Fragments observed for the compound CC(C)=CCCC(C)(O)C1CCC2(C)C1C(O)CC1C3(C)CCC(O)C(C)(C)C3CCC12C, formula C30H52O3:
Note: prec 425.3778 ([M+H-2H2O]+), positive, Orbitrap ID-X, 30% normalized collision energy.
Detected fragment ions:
425.3780 ... 999
109.1011 ... 996
123.1167 ... 804
217.1953 ... 698
95.0854 ... 658
407.3671 ... 531
203.1795 ... 515
135.1168 ... 507
147.1168 ... 480
189.1638 ... 447
207.1744 ... 443
271.2423 ... 440
163.1480 ... 432
121.1011 ... 425
149.1324 ... 405
161.1325 ... 353
